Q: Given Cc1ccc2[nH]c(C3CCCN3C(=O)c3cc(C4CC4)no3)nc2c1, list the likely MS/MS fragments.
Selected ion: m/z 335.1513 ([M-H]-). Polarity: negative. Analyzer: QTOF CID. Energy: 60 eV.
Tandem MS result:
116.0502:24[C8H6N-] 131.0613:154[C8H7N2-] 144.0688:144[C9H8N2-] 145.0766:102[C9H9N2-] 155.0617:61[C10H7N2-] 156.0595:185 157.0769:94[C10H9N2-] 168.0692:34[C11H8N2-] 169.0765:59[C11H9N2-] 170.0849:247[C11H10N2-] 171.0933:999[C11H11N2-] 181.0769:245[C12H9N2-] 183.0922:77[C12H11N2-] 198.1035:82[C12H12N3-] 212.0824:24[C12H10N3O-]
Collision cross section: 183.1
